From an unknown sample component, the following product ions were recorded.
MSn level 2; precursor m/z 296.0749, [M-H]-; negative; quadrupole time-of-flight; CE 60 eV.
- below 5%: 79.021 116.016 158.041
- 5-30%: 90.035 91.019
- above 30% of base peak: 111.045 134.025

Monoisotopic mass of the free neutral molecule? 297.0813. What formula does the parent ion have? C14H12F2NO4-. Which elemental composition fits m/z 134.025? C7H4NO2-. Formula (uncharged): C14H13F2NO4. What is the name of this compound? N-[3-(difluoromethoxy)phenyl]-5-(methoxymethyl)furan-2-carboxamide. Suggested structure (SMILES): FC(F)Oc1cccc(NC(=O)c2ccc(COC)o2)c1.
